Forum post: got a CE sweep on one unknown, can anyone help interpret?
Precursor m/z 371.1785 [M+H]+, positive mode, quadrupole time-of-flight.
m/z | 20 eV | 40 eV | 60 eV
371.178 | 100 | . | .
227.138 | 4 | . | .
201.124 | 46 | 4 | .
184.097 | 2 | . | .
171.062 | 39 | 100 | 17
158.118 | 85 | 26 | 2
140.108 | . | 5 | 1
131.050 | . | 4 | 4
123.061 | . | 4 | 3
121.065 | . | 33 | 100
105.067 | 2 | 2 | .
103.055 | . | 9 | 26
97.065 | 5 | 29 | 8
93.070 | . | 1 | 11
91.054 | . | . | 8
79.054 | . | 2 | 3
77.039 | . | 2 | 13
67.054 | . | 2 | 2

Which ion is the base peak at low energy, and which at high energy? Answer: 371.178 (C18H25F2N2O4+) and 121.065 (C8H9O+), respectively.
1. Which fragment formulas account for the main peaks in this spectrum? 201.124 C9H17N2O3+, 171.062 C9H9F2O+, 158.118 C8H16NO2+, 121.065 C8H9O+, 103.055 C8H7+, 97.065 C6H9O+, 93.070 C7H9+, 77.039 C6H5+
2. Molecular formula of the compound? C18H24F2N2O4
3. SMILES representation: CC(NC(=O)N1CCOC2(CCOCC2)C1)c1ccc(OC(F)F)cc1
